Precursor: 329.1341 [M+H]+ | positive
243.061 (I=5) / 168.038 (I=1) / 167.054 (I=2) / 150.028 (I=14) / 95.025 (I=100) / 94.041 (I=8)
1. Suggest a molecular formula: C13H15F3N6O
2. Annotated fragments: 243.061 C8H6F3N6+, 150.028 C4H3F3N3+, 95.025 C4H3N2O+
3. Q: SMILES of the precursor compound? O=C(NCc1nc(C(F)(F)F)n[nH]1)c1ccnn1C1CCCC1
4. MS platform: Bruker timsTOF Pro 2
5. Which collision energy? 40 eV
6. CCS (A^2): 175.6
